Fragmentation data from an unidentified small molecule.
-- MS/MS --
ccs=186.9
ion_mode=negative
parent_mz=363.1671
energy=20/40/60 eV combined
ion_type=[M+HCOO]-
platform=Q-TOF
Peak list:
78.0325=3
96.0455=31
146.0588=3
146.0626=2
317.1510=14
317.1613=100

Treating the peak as [M+HCOO]- leaves a neutral of 363.1671 - 44.9982 = 318.1689 Da.
Formula: C16H22N4O3, -0.9 ppm, RDBE 8 (one of 24 candidates at 10 ppm).
My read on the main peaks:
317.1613 C16H21N4O3-, loss of formic acid from the adduct (CH2O2)
96.0455 C5H6NO-, loss of C12H17N3O4
In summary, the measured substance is CCn1cc(C2OCCCC2NC(=O)NCc2ccco2)cn1, of composition C16H22N4O3.
